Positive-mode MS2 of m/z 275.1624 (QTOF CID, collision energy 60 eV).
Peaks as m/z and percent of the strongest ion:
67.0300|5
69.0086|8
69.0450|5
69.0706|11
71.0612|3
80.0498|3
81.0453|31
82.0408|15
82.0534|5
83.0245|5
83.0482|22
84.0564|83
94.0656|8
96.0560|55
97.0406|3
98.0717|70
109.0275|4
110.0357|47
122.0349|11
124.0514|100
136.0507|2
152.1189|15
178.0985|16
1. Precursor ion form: [M+H]+
2. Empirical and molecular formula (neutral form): C13H18N6O
3. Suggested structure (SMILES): Cn1ccc(NC(=O)Nc2cc(C3CCCC3)[nH]n2)n1
